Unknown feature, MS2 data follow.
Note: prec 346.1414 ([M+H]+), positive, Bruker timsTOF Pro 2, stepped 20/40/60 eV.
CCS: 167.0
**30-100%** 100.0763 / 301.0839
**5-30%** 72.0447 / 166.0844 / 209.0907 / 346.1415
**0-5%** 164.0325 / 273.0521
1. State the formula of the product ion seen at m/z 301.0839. C10H16F3N2O3S+
2. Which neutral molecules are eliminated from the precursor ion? C2H7N (dimethylamine or ethylamine) to 301.0839
3. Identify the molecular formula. C12H22F3N3O3S
4. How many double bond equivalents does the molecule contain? 2
5. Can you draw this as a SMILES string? CCN(CC)C(=O)N1CC(C(F)(F)F)C(S(=O)(=O)N(C)C)C1
